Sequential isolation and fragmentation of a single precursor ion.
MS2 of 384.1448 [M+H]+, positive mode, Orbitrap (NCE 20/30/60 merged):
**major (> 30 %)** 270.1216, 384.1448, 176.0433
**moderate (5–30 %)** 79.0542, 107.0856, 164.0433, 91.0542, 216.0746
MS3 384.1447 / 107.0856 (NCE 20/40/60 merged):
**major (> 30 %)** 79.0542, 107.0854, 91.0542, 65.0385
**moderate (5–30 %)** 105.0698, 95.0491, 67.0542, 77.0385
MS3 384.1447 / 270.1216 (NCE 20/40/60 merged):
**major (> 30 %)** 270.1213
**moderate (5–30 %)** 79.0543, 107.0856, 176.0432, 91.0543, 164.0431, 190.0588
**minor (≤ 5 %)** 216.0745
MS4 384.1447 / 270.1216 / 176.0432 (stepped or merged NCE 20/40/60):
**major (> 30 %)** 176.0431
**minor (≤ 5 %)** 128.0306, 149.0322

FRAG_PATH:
C17H18F4N5O+, minus C9H7F4N5O gives C8H11+
C17H18F4N5O+, minus C4H3FN2O gives C13H15F3N3+, minus C7H10 gives C6H5F3N3+
Q: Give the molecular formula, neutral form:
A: C17H17F4N5O
Q: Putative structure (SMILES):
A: Fc1cnc(OCC23CCCC2CN(c2ccc(C(F)(F)F)nn2)C3)nc1
Q: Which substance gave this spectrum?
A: 3-(3a-{[(5-fluoropyrimidin-2-yl)oxy]methyl}-octahydrocyclopenta[c]pyrrol-2-yl)-6-(trifluoromethyl)pyridazine
